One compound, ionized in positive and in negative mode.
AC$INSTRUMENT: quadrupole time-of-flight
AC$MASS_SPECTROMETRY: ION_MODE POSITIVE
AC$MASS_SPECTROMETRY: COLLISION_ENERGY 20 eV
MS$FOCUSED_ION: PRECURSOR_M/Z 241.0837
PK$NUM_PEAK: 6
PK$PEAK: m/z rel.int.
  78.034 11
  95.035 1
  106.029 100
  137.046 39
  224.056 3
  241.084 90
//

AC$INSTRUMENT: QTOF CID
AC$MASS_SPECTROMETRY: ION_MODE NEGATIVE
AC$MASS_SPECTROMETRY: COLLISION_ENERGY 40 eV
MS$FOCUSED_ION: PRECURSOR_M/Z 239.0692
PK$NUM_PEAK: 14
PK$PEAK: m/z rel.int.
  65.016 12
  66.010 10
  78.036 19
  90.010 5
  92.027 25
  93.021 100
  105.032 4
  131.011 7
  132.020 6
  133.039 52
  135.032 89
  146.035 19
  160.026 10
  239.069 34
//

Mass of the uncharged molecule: 240.0764 from 241.0837 as [M+H]+; 240.0765 from 239.0692 as [M-H]-.
Formula: C11H8N6O
Fragments: from the [M-H]- precursor, 160.026 C6H2N5O-; 78.036 C5H4N-
Smiles: O=C(Nc1ccnc2ncnn12)c1cccnc1
